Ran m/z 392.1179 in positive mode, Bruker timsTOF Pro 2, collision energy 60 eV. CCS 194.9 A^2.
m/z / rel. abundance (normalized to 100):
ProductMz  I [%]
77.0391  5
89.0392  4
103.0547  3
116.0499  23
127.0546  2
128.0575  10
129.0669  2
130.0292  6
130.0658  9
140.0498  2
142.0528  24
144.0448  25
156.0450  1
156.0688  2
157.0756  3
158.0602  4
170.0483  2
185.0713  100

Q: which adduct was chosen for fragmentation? [M+H]+
Identify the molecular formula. C20H17N5O2S
Structure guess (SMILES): c1(C(=O)Nc2nc(-c3ccc(OC)cc3)ns2)cn(C)nc1-c1ccccc1
